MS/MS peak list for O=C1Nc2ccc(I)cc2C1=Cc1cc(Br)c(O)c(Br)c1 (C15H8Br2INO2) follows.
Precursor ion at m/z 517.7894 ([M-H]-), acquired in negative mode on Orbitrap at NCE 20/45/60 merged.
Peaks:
78.918 ... 91 "Br-" / 126.905 ... 34 "I-" / 298.958 ... 3 / 389.876 ... 7 "C15H6Br2NO2-" / 390.883 ... 40 "C15H7Br2NO2-" / 393.870 ... 12 "C14H6BrIN-" / 437.862 ... 5 "C15H6BrINO2-" / 438.869 ... 6 "C15H7BrINO2-" / 517.787 ... 100 "C15H7Br2INO2-"
